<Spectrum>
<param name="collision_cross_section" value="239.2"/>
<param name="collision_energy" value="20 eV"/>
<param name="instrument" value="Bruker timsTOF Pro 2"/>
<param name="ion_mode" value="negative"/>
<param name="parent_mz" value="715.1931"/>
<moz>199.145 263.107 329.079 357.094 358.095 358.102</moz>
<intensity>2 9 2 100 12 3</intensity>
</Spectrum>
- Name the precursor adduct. [2M-H]-
- Determine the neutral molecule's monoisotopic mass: 358.1010
- Molecular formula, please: C12H20F2N2O6S
- Give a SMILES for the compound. COC(C)(C(=O)O)C(=O)NCC1CCN(S(=O)(=O)C(F)F)CC1
